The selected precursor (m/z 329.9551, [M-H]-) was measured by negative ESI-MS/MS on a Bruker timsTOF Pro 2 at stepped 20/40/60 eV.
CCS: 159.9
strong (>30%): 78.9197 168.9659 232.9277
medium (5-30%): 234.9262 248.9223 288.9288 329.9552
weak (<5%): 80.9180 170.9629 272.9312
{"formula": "C10H10BrN3O3S", "smiles": "c1(C)cc(Br)ccc1S(=O)(=O)Nc1nonc1C"}
